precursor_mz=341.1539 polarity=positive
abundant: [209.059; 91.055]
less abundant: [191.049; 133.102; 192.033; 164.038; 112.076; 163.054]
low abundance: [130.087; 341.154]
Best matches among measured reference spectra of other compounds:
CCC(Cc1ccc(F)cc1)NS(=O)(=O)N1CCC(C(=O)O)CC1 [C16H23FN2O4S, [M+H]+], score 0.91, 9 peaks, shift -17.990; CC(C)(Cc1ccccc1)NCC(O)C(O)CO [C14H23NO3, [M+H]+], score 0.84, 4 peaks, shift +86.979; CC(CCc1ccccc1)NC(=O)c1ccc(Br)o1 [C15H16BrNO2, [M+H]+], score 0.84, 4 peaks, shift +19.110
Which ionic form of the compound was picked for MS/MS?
[M+H]+
Determine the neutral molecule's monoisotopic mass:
340.1457
Formulas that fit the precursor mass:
C11H19F3N6O3 (-1.3 ppm), C16H24N2O4S (+2.8 ppm), C8H20F4N6O4 (-4.7 ppm), C19H18F2N4 (-9.8 ppm); 61 CHNOPSFCl formulas within 10 ppm
Based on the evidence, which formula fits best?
C16H24N2O4S
Propose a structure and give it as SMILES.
CCCC(NS(=O)(=O)N1CCC(C(=O)O)CC1)c1ccccc1
Which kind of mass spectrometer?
Bruker timsTOF Pro 2
Energy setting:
20 eV
CCS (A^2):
174.2
